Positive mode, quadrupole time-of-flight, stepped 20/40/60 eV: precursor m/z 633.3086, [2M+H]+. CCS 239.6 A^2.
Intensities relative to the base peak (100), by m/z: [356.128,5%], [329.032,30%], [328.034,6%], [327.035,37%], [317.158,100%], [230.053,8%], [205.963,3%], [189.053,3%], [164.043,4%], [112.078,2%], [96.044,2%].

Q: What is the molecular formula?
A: C14H19F3N4O
Q: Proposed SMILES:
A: CC(C)(C)C1NC(=O)CCC1Nc1nccc(C(F)(F)F)n1
